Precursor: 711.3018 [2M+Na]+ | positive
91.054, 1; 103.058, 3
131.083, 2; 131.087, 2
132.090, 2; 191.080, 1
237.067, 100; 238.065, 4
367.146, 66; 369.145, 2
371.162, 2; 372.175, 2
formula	C19H24N2O2S
groups	aniline nitrogen, sulfonamide, benzene ring
smiles	c1c(S(=O)(=O)NC2(c3ccccc3)CCC2)ccc(C)c1N(C)C
instrument	Bruker timsTOF Pro 2
collision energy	60 eV
ccs	266.0
